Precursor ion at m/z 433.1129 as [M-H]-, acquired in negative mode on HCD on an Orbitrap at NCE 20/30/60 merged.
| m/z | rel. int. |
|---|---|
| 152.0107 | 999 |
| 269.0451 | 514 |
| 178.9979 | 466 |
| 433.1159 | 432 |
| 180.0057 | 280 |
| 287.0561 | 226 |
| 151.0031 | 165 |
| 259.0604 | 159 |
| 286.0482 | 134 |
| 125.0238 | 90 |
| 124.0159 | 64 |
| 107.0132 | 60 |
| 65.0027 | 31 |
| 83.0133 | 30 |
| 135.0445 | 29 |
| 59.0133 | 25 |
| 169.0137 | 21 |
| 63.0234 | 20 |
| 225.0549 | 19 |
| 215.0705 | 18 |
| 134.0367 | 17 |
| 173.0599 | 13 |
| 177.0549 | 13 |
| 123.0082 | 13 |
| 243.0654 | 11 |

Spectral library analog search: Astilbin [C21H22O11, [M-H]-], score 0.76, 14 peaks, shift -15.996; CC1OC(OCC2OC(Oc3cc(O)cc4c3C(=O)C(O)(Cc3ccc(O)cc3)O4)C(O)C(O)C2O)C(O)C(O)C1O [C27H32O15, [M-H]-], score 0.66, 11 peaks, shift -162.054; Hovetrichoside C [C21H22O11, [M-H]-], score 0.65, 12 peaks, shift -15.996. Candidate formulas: C21H22O10 (-2.6 ppm), C17H27ClN4O3S2 (-2.6 ppm), C21H18F4N4S (+3.1 ppm), C15H21ClF2N8OS (-3.2 ppm), C12H23N10O2PS2 (+4.0 ppm); 140 CHNOPSFCl formulas within 5 ppm. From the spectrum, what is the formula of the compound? C21H22O10. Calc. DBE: 11. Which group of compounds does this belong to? Phenylpropanoids and polyketides > Flavonoids > Flavonoid glycosides. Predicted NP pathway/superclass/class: Shikimates and Phenylpropanoids / Flavonoids / Dihydroflavonols. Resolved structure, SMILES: CC1OC(OC2C(=O)c3c(O)cc(O)cc3OC2c2ccc(O)cc2)C(O)C(O)C1O. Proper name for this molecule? Isoengeletin.
